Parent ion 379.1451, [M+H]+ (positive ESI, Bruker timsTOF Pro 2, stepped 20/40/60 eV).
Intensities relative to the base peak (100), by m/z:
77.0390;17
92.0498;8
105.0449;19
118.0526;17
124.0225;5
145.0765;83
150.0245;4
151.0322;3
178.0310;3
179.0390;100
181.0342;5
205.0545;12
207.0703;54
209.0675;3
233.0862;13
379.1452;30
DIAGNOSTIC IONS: 77.0390 = phenyl
FORMULA: C18H18N8S
GROUPS: thioether; benzene ring; pyridine
SMILES: C(C)n1c(SC(C)c2nnnn2-c2ccccc2)nnc1-c1ccncc1
